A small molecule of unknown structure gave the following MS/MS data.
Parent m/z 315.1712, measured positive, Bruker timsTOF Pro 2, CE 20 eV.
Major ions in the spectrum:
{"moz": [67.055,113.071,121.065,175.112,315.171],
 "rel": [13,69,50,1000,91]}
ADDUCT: [M+H]+
NEUTRAL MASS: 314.1630
PRECURSOR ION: C18H23N2O3+
FRAGMENTS: 175.112 C12H15O+, 121.065 C8H9O+, 113.071 C5H9N2O+
FORMULA: C18H22N2O3
SMILES: COc1cccc(C2(C(=O)NCc3cc(C)no3)CCCC2)c1
NAME: 1-(3-methoxyphenyl)-N-[(3-methyl-1,2-oxazol-5-yl)methyl]cyclopentane-1-carboxamide
